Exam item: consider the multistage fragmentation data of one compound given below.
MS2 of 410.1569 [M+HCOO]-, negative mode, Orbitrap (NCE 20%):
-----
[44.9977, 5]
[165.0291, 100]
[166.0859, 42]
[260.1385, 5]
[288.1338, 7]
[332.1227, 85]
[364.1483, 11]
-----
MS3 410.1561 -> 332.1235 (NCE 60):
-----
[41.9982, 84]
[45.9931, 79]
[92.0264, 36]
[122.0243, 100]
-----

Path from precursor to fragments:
C18H24N3O8- -(C2H6O3)-> C16H18N3O5-
From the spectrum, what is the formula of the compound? C17H23N3O6
Connectivity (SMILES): COC(=O)C(CC(C)C)NC(=O)CCNC(=O)c1ccc([N+](=O)[O-])cc1
